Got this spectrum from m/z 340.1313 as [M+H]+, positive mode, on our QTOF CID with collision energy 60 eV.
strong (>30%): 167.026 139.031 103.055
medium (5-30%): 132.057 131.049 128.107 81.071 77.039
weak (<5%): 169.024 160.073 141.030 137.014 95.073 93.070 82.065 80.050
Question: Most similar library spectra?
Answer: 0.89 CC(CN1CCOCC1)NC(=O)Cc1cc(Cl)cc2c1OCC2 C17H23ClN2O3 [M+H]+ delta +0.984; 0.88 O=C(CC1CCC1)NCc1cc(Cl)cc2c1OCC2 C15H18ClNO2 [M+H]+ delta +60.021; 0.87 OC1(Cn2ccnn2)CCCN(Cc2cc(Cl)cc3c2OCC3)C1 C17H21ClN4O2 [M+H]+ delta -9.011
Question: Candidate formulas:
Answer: C17H22ClNO4 (+0.8 ppm), C16H14FN7O (-1.1 ppm), C16H22NO5P (+1.4 ppm), C15H18FN3O5 (+2.9 ppm); 59 CHNOPSFCl formulas within 10 ppm
Question: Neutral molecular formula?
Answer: C17H22ClNO4
Question: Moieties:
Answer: amide; alcohol; benzene ring; aryl chloride
Question: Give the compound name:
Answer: 2-(5-chloro-2,3-dihydro-1-benzofuran-7-yl)-N-[2-hydroxy-2-(oxan-4-yl)ethyl]acetamide
Question: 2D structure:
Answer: c1(Cl)cc2c(c(CC(=O)NCC(O)C3CCOCC3)c1)OCC2
